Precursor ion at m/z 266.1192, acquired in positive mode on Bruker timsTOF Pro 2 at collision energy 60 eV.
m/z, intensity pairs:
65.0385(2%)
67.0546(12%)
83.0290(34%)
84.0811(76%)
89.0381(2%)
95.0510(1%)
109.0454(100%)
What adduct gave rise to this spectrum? [M+H]+
Q: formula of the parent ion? C14H17FNO3+
For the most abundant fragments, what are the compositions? 109.0454 C7H6F+; 84.0811 C5H10N+; 67.0546 C5H7+
Lost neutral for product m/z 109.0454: C7H11NO3
State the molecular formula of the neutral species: C14H16FNO3
Output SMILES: C(=O)(O)C1(NC(=O)Cc2cccc(F)c2)CCCC1
